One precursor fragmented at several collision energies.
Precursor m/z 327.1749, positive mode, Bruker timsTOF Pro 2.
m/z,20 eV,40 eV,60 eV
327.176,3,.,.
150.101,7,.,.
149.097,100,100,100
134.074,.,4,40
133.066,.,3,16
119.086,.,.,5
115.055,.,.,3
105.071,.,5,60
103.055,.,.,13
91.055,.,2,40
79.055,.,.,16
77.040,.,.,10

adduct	[M+H]+
fragments	149.097 C10H13O+, 134.074 C9H10O+, 133.066 C9H9O+, 105.071 C8H9+, 103.055 C8H7+, 91.055 C7H7+, 77.040 C6H5+
formula	C16H26N2O3S
smiles	CCNS(=O)(=O)C1CCN(Cc2cc(C)c(OC)c(C)c2)C1
